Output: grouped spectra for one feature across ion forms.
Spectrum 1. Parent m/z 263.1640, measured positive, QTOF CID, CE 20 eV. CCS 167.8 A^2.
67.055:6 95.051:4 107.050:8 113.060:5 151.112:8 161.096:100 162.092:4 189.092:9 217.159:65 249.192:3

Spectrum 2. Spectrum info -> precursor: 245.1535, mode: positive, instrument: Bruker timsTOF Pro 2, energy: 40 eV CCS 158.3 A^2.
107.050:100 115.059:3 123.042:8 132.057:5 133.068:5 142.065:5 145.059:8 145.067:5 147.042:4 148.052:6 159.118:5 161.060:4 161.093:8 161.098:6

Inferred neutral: 262.1567 from 263.1640 as [M+H]+, 262.1568 from 245.1535 as [M+H-H2O]+
Question: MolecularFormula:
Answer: C16H22O3
Question: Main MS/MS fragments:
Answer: from the [M+H]+ precursor, 217.159 C15H21O+, 189.092 C12H13O2+, 161.096 C11H13O+, 151.112 C10H15O+, 107.050 C7H7O+
Question: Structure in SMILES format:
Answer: CC(C)COc1ccc(C2(C(=O)O)CCCC2)cc1
